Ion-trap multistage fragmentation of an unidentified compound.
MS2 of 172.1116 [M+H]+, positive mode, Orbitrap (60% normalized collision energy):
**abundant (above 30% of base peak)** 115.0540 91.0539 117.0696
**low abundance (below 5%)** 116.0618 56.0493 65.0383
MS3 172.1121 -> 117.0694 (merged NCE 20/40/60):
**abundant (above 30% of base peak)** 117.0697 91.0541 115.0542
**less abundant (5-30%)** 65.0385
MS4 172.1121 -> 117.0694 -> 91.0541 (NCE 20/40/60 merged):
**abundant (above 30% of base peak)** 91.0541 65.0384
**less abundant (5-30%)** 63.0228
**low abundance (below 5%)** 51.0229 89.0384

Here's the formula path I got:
C12H14N+ -(C3H5N)-> C9H9+ -(C2H2)-> C7H7+
- Deduce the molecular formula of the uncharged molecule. C12H13N
- Inferred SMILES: N(CC#C)C1CCc2ccccc21
- What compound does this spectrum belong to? rasagiline
